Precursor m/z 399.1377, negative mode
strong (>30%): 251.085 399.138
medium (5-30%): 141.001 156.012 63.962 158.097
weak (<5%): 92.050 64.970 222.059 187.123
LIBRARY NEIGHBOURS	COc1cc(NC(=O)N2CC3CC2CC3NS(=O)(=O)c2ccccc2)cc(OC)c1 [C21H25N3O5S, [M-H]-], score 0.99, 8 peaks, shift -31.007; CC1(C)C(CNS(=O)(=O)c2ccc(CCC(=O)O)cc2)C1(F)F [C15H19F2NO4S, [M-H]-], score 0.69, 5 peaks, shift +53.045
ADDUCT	[M-H]-
CANDIDATE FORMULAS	C14H18F6N6O (+0.9 ppm), C21H24N2O4S (-1.8 ppm), C12H23F6N4O2P (-3.3 ppm), C13H22F6N2O5 (+4.2 ppm), C12H24F4N2O8 (-4.8 ppm); 76 CHNOPSFCl formulas within 5 ppm
FORMULA	C21H24N2O4S
SMILES	COc1cccc(CC(=O)N2CC3CC2CC3NS(=O)(=O)c2ccccc2)c1
INSTRUMENT	Orbitrap ID-X
COLLISION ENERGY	merged NCE 20/45/60
